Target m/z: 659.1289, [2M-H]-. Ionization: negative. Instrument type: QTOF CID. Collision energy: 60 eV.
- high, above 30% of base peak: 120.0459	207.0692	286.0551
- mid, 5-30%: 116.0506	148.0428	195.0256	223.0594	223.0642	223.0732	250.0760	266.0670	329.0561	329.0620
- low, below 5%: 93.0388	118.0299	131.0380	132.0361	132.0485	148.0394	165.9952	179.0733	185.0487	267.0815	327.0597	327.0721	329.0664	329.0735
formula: C16H14N2O4S
groups: sulfone; phenol; benzene ring
smiles: CS(=O)(=O)c1ccc(-c2noc(Cc3cccc(O)c3)n2)cc1
